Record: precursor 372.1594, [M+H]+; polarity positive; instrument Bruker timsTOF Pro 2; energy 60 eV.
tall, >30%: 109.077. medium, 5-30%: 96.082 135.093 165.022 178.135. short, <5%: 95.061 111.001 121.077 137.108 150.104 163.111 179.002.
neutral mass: 371.1513
candidate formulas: C19H22ClN5O (+2.3 ppm), C11H23ClF5N5O (+2.7 ppm), C14H30NO6PS (-2.8 ppm), C12H25N3O10 (-5.0 ppm), C12H21N9O3S (+8.9 ppm); 77 CHNOPSFCl formulas within 10 ppm
formula: C19H22ClN5O
smiles: Cn1ccnc1C1CCCN(CCc2nc(-c3cccc(Cl)c3)no2)C1
